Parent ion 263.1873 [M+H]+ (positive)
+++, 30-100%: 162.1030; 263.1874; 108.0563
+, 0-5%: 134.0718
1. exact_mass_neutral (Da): 262.1794
2. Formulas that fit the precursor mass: C14H22N4O (+2.5 ppm), C14H30S2 (+4.3 ppm), C13H27ClN2O (-4.5 ppm), C13H26O5 (+7.6 ppm), C7H19FN10 (+8.4 ppm); 7 CHNOPSFCl formulas within 10 ppm
3. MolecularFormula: C14H22N4O
4. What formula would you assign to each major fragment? 162.1030 C9H12N3+; 108.0563 C5H6N3+
5. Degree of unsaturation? 6
6. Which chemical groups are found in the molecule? tertiary amine, piperidine, morpholine
7. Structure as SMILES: CC1CN(C2CCN(c3cnccn3)CC2)CCO1
8. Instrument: Bruker timsTOF Pro 2
9. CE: 20 eV
10. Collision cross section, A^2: 159.2
